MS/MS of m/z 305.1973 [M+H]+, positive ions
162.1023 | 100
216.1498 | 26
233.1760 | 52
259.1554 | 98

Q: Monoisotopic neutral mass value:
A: 304.1899
Q: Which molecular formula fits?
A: C16H24N4O2
Q: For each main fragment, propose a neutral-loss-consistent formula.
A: 259.1554 C14H19N4O+; 233.1760 C13H21N4+; 216.1498 C13H18N3+; 162.1023 C9H12N3+
Q: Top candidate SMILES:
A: CCOC(=O)NC1CCN(c2ncnc3c2CCCC3)CC1
Q: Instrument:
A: Orbitrap ID-X
Q: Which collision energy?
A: NCE 60
